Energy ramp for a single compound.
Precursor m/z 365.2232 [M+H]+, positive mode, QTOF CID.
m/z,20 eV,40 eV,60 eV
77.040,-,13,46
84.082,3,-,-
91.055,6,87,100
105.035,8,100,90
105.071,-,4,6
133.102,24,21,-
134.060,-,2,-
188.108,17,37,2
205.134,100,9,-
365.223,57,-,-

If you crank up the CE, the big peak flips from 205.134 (C12H17N2O+) to 91.055 (C7H7+).
Q: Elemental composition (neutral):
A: C23H28N2O2
Q: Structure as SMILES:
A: CC(C)C(C(=O)NC1CCN(C(=O)c2ccccc2)CC1)c1ccccc1
